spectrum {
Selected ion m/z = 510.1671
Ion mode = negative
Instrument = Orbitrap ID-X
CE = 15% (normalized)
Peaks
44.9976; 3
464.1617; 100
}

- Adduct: [M+HCOO]-
- exact_mass_neutral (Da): 465.1689
- What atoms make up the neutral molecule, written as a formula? C28H23N3O4
- Fragment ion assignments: 464.1617 C28H22N3O4-
- Does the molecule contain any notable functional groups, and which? amide, lactam, imide, benzene ring, piperidine
- Predicted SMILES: O=C1Nc2ccccc2C1C1CCN(C(=O)c2cccc(N3C(=O)c4ccccc4C3=O)c2)CC1
